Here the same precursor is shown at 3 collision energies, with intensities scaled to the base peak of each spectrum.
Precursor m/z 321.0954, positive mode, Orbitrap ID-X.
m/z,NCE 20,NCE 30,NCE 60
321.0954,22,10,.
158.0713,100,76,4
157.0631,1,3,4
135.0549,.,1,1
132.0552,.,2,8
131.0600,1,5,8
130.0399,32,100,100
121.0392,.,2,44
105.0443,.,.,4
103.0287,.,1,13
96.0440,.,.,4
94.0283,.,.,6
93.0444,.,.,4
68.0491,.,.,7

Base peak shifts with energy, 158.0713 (C9H8N3+) first, then 130.0399 (C7H4N3+) at the top of the ramp.
ADDUCT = [M+H]+
FRAGMENTS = 158.0713 C9H8N3+, 130.0399 C7H4N3+, 103.0287 C6H3N2+
FORMULA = C15H11F3N4O
SMILES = N#Cc1ncccc1N1CC(Oc2ccnc(C(F)(F)F)c2)C1
